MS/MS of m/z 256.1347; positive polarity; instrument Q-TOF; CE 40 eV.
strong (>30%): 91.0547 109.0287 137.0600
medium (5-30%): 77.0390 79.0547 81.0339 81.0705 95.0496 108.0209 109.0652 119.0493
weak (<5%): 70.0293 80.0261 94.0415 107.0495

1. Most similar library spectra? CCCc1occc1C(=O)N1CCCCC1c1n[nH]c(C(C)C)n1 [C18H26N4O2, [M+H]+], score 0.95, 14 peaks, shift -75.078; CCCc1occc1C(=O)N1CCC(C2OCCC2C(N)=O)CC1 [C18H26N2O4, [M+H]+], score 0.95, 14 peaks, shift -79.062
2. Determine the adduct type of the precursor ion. [M+H]+
3. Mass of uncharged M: 255.1271
4. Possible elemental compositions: C6H18FN7OS (-1.3 ppm), C13H18FNO3 (+1.4 ppm), C8H19ClFN5O (+4.7 ppm), C16H17NO2 (+5.9 ppm), C11H15F2N5 (-8.3 ppm); 15 CHNOPSFCl formulas within 10 ppm
5. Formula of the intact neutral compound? C13H18FNO3
6. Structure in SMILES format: CCCc1occc1C(=O)N1CCOC(CF)C1
